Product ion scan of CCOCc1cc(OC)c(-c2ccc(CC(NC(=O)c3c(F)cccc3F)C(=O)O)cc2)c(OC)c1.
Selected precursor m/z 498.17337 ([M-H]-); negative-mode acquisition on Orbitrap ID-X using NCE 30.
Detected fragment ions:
m/z	149.02771	341.13769	113.02041	384.14363	278.04210	285.14855	190.99881	270.12489	297.14816	434.17667	498.17273	340.15457
Relative	1.000	0.957	0.913	0.692	0.587	0.579	0.411	0.207	0.176	0.168	0.126	0.099
ann	C8H4FNO-	-	C6H3F2-	C21H22NO6-	-	C18H21O3-	-	C17H18O3-	C19H21O3-	C26H25FNO4-	C27H26F2NO6-	C20H22NO4-
